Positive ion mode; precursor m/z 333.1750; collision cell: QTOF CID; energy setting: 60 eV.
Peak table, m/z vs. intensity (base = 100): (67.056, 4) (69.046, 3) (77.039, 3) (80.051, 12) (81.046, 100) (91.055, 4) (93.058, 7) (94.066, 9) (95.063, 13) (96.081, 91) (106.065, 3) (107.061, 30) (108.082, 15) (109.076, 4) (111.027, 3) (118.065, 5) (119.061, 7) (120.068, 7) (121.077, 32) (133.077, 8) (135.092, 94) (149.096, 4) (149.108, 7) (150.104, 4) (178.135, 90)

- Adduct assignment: [M+H]+
- Based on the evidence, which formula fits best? C17H24N4OS
- Annotation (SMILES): C(C)(C(=O)NCCc1cccs1)N1CCCC(c2ccn[nH]2)C1
